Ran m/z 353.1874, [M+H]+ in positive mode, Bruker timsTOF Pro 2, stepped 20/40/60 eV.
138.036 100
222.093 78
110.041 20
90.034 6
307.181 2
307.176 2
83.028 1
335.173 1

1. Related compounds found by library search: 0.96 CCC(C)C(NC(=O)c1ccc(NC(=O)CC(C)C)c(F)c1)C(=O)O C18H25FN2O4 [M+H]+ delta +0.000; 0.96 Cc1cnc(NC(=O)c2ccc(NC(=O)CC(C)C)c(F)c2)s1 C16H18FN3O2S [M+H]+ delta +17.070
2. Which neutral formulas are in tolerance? C18H25FN2O4 (+0.8 ppm), C14H24N8OS (+2.1 ppm), C16H24F4N2O2 (+7.8 ppm), C15H29FN2O4S (-8.8 ppm); 45 CHNOPSFCl formulas within 10 ppm
3. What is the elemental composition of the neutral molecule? C18H25FN2O4
4. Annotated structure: CC(C)CC(=O)Nc1ccc(C(=O)NC(CC(C)C)C(=O)O)cc1F
